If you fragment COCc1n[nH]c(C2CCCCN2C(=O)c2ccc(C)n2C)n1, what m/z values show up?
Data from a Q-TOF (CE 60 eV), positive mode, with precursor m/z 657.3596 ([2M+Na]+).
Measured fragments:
m/z: 227.116; abundance: 0.03; id: C12H16N2NaO+ / m/z: 254.127; abundance: 0.21 / m/z: 308.149; abundance: 0.04; id: C15H19N5NaO+ / m/z: 340.175; abundance: 1.00; id: C16H23N5NaO2+
